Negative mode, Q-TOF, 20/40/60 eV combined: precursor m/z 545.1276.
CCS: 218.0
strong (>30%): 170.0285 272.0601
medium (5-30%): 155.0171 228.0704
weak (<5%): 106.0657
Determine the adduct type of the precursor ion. [2M-H]-
Molecular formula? C11H15NO5S
Peak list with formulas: 272.0601 C11H14NO5S-, 228.0704 C10H14NO3S-, 170.0285 C7H8NO2S-
Enter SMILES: Cc1ccc(C(=O)O)cc1S(=O)(=O)NCC(C)O
